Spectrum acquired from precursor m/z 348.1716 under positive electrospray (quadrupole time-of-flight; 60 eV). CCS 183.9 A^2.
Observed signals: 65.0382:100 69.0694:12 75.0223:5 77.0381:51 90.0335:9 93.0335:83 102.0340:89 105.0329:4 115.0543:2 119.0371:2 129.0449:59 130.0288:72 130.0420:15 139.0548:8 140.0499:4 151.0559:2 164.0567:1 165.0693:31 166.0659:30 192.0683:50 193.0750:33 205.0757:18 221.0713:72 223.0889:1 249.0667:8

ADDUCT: [M+H]+
NEUTRAL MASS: 347.1634
PRECURSOR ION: C21H22N3O2+
DIAGNOSTIC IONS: 77.0381 = phenyl
FORMULA: C21H21N3O2
GROUPS: amide, benzene ring
SMILES: CN(C(=O)c1nn(-c2ccccc2)c(=O)c2ccccc12)C1CCCC1
